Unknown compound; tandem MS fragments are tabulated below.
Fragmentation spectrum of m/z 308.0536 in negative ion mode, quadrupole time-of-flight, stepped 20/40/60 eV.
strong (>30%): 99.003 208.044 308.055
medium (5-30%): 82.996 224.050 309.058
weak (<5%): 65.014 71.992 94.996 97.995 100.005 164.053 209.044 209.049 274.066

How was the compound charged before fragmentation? [M-H]-
Which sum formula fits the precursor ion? C13H14N3O2S2-
Peak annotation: 208.044 C10H10NO2S-, 99.003 C3H3N2S-, 82.996 C4H3S-
Interpret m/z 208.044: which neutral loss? C3H4N2S
Predicted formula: C13H15N3O2S2
Output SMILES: CC(C)C(NC(=O)c1cccs1)C(=O)Nc1nccs1
